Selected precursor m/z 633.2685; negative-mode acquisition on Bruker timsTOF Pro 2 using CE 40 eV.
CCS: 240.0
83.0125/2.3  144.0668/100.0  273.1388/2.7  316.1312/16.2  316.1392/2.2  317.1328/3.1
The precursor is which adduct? [2M-H]-
What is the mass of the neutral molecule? 317.1376
Provide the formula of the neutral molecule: C16H19N3O4
Assign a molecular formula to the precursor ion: C32H37N6O8-
Key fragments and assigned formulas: 316.1312 C16H18N3O4-; 144.0668 C6H10NO3-
Deduced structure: Cn1nc(CC(=O)N2CCOCC2CC(=O)O)c2ccccc21
